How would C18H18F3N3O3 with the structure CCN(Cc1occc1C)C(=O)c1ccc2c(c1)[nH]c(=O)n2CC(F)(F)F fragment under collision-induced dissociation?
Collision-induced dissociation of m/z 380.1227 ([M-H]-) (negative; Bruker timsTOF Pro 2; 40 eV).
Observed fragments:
**BIG PEAKS (over 30%)** 312.1159 [C17H15FN3O2-]
**MID-SIZE PEAKS (5 to 30%)** 360.1165 [C18H16F2N3O3-], 198.0671 [C11H8N3O-], 127.0297 [C8H3N2-], 282.1244 [C16H16N3O2-]
**SMALL PEAKS (up to 5%)** 264.0581, 194.0293 [C9H4F2N2O-], 340.1100 [C18H15FN3O3-], 250.0435 [C11H6F2N3O2-], 216.0580
